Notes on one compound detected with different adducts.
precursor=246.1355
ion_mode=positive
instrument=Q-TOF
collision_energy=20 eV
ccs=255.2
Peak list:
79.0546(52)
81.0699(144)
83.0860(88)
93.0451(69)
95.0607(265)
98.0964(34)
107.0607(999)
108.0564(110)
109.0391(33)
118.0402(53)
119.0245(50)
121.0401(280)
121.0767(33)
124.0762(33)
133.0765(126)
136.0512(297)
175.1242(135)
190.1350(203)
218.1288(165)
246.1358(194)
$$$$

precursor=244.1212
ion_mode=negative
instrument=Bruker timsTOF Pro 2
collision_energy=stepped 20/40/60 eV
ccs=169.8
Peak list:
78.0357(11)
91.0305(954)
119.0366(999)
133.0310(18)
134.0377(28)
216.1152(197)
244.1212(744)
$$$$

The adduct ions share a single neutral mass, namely 245.1282 from 246.1355 as [M+H]+, 245.1285 from 244.1212 as [M-H]-.
{"formula": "C12H15N5O", "fragments": "from the [M-H]- precursor, 119.0366 C5H3N4-", "smiles": "O=C(NC1CCCCC1)c1ccc2nnnn2c1"}
